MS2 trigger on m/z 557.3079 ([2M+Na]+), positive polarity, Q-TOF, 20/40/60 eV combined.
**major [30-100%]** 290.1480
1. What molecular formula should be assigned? C13H21N3O3
2. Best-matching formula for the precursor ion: C26H42N6NaO6+
3. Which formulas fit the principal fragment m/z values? 290.1480 C13H21N3NaO3+
4. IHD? 5
